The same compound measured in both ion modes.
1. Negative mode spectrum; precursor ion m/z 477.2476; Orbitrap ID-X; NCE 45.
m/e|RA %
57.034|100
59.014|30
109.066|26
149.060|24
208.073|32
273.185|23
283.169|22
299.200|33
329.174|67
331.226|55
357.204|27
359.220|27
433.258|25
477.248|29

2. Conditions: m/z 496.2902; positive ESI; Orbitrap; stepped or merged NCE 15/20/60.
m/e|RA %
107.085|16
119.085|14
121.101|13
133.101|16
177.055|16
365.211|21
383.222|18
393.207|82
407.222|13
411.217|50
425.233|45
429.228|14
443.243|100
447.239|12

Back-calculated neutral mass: 478.2549 from 477.2476 as [M-H]-, 478.2564 from 496.2902 as [M+NH4]+.
{"formula": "C26H38O8", "fragments": "from the [M+NH4]+ precursor, 443.243 C26H35O6+; 425.233 C26H33O5+; 411.217 C25H31O5+; 393.207 C25H29O4+; 365.211 C24H29O3+", "smiles": "C=C1CC2C(C)(CCC(=O)O)C(C(C)(C)O)CCC2(C)C2(C(=O)OC)C(=O)C(C)(O)C(=O)C12C"}
